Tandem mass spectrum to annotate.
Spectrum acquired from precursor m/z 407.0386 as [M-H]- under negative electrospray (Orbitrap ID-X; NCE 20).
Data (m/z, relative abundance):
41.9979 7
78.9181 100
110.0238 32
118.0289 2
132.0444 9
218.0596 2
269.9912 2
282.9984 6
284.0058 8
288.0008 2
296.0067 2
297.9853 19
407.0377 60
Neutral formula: C21H17BrN2O2
Predicted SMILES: O=C(NCC(c1ccc(Br)cc1)c1c[nH]c2ccccc12)c1ccco1
